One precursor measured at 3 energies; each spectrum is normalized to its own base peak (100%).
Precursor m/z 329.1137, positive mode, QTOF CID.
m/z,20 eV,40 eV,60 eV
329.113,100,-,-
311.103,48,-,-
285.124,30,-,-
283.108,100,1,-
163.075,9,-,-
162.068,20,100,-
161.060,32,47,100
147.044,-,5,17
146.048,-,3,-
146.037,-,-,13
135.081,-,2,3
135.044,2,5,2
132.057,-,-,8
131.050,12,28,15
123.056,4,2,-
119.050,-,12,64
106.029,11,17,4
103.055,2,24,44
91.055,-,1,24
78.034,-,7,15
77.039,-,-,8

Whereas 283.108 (C16H15N2O3+) is the most intense fragment under gentle conditions, 161.060 (C10H9O2+) prevails under harsh ones.
ADDUCT	[M+H]+
FORMULA	C17H16N2O5
SMILES	COc1cccc2c1OCC(NC(=O)c1ccc(C(=O)O)nc1)C2
